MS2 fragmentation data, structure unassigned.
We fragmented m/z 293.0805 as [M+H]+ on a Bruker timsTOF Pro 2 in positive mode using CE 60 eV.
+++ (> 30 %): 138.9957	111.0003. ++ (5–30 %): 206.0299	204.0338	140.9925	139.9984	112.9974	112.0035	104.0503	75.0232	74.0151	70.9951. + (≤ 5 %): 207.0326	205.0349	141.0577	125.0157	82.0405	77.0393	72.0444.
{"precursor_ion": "C13H14ClN4O2+", "fragments": "204.0338 C10H7ClN3+; 138.9957 C7H4ClO+; 111.0003 C6H4Cl+", "formula": "C13H13ClN4O2", "groups": "amide, benzene ring, pyrazole, aryl chloride", "smiles": "NC(=O)CCn1ccc(NC(=O)c2cccc(Cl)c2)n1"}
